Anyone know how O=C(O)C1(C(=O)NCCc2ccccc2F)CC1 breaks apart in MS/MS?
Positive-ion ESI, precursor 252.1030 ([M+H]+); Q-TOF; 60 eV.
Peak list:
75.0238 [28] / 77.0392 [637] / 95.0134 [53] / 95.0296 [46] C6H4F+ / 97.0458 [70] C6H6F+ / 101.0390 [94] C8H5+ / 102.0467 [63] C8H6+ / 103.0550 [999] / 121.0456 [62] C8H6F+ / 123.0612 [166] C8H8F+
